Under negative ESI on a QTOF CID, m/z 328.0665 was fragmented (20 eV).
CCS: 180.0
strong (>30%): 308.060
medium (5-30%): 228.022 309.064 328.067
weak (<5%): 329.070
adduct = [M-H]-
neutral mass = 329.0731
candidate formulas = C17H13ClFN3O (+2.0 ppm), C12H13ClF5N3 (+6.0 ppm), C9H19N3O6S2 (+6.8 ppm), C13H17FN3O2PS (-7.7 ppm); 71 CHNOPSFCl formulas within 10 ppm
formula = C17H13ClFN3O
neutral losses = FH (hydrogen fluoride) to 308.060
groups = amide; benzene ring; pyrazole; aryl fluoride; aryl chloride
name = N-(4-chloro-2-fluorophenyl)-4-[(1H-pyrazol-1-yl)methyl]benzamide
smiles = O=C(Nc1ccc(Cl)cc1F)c1ccc(Cn2cccn2)cc1
